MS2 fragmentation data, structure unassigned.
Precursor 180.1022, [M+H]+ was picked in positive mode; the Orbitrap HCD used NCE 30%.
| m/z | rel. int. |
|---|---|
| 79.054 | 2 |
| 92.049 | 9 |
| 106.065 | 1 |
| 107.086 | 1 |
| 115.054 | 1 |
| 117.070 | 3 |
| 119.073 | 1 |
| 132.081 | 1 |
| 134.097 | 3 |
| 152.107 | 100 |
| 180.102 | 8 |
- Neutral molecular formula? C10H13NO2
- Enter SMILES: CCCCc1ccc(C(=O)O)nc1
- Assigned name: fusaric acid
